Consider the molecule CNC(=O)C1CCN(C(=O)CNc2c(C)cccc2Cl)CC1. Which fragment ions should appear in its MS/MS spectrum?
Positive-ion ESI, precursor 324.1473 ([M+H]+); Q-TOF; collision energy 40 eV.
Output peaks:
154.042(100)
112.076(27)
143.119(7)
84.081(4)
91.055(3)
